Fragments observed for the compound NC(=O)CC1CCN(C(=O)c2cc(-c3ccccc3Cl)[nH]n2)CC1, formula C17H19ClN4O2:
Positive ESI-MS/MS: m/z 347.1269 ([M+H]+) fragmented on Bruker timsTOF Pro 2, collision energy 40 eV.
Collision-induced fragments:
#m/z (Th)	INTENSITY	Annotation
82.0655	3	C5H8N+
126.0921	8	C7H12NO+
149.0165	2
150.0117	6
205.0168	100	C10H6ClN2O+
Ion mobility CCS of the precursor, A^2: 184.8
